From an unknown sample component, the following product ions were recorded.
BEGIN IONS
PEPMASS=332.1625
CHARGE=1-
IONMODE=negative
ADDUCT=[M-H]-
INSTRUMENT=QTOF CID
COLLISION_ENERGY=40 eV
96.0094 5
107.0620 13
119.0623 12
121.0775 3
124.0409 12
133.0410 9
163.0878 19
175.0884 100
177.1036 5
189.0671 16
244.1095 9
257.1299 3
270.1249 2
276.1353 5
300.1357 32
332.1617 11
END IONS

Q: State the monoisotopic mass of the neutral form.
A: 333.1689
Q: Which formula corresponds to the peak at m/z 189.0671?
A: C10H9N2O2-
Q: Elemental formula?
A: C17H23N3O4
Q: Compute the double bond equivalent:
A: 8
Q: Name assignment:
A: methyl 3-[(3-propanamidophenyl)carbamoyl]piperidine-1-carboxylate
Q: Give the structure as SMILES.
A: CCC(=O)Nc1cccc(NC(=O)C2CCCN(C(=O)OC)C2)c1
